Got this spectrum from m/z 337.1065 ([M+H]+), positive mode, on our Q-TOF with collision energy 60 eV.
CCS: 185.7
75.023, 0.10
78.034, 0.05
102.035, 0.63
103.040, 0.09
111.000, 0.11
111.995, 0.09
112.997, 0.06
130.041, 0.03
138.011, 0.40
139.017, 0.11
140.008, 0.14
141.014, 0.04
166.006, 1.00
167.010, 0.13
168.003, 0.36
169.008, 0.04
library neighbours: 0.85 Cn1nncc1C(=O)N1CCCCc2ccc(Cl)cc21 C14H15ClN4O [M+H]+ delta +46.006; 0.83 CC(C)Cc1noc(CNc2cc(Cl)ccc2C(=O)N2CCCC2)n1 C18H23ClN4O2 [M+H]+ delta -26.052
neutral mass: 336.0989
formula: C15H17ClN4O3
fragments: 166.006 C8H5ClNO+, 138.011 C7H5ClN+, 111.000 C6H4Cl+, 102.035 C7H4N+, 75.023 C6H3+
smiles: O=C(NCCO)c1ccc(NCc2noc(C3CC3)n2)cc1Cl
